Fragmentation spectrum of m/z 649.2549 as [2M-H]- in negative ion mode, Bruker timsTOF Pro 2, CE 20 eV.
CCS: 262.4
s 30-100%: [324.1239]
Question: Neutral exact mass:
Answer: 325.1314
Question: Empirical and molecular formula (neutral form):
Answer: C19H19NO4
